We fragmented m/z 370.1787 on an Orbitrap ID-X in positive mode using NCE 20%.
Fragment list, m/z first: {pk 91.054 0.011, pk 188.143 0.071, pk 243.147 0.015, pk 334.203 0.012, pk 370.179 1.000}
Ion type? [M+H]+
State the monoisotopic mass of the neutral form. 369.1720
Which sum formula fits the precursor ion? C20H25ClN5+
Note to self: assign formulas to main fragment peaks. 188.143 C13H18N+
Label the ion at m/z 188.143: C13H18N+
Seeing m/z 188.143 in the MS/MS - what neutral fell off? C7H7ClN4
Anyone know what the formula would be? C20H24ClN5
What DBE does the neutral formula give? 11
Which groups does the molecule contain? tertiary amine; benzene ring; piperidine; pyrimidine; aryl chloride
Annotated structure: CC1CCN(Cc2ccccc2)CC1N(C)c1nc(Cl)nc2[nH]ccc12
